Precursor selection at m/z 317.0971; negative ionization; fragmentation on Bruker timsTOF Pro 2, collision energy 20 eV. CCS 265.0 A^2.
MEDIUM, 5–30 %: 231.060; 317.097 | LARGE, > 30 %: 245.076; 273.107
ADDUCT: [M-H]-
CANDIDATE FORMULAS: C16H18N2O3S (+1.8 ppm), C13H19FN2O4S (-1.8 ppm), C12H17F2N4O2P (-4.2 ppm); 65 CHNOPSFCl formulas within 10 ppm
FORMULA: C16H18N2O3S
FRAGMENTS: 273.107 C15H17N2OS-; 245.076 C13H13N2OS-; 231.060 C12H11N2OS-
SMILES: s1cc(COC)cc1C=Cc1ncc(C(=O)O)c(C(C)C)n1
